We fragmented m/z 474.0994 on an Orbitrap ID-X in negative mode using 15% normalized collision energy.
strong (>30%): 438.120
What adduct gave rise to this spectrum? [M+Cl]-
Neutral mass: 439.1299
Which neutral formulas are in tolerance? C23H22ClN3O4 (+0.3 ppm), C12H27ClFN5O7S (-0.9 ppm), C17H23F2NO10 (+2.3 ppm), C11H25ClF3N9S2 (-3.4 ppm); 114 CHNOPSFCl formulas within 5 ppm
What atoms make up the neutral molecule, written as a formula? C23H22ClN3O4
Top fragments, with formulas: 438.120 C23H21ClN3O4-
Propose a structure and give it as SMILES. Cc1onc(-c2ccccc2Cl)c1C(=O)Nc1ccc2c(c1)OCC(C)(C)C(=O)N2C
